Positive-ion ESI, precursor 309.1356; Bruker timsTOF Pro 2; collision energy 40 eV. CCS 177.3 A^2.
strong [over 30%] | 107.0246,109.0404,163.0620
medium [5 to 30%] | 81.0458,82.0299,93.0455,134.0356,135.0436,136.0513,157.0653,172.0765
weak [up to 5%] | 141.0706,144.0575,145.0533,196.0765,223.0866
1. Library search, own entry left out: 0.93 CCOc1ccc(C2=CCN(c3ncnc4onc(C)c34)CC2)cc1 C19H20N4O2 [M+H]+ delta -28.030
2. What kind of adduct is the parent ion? [M+H]+
3. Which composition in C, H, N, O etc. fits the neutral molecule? C17H16N4O2
4. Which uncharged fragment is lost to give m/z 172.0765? C6H7N3O
5. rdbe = 12
6. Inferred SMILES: Cc1noc2ncnc(N3CC=C(c4ccc(O)cc4)CC3)c12
7. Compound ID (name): 4-(1-{3-methyl-[1,2]oxazolo[5,4-d]pyrimidin-4-yl}-1,2,3,6-tetrahydropyridin-4-yl)phenol
